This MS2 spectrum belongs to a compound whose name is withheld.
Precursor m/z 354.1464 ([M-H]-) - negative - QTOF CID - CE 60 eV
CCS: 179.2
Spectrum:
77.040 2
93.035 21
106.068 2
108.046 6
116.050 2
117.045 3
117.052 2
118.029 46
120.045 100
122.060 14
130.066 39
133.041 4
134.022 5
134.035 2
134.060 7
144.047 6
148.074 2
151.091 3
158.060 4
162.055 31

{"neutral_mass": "355.1532", "precursor_ion": "C19H20N3O4-", "fragments": "144.047 C9H6NO-; 133.041 C7H5N2O-; 108.046 C6H6NO-; 93.035 C6H5O-", "formula": "C19H21N3O4", "rdbe": "11", "groups": "amide, lactam, benzene ring, pyridine", "smiles": "Cc1cc(C)c(CNC(=O)CN2C(=O)C(C)Oc3ccccc32)c(=O)[nH]1"}
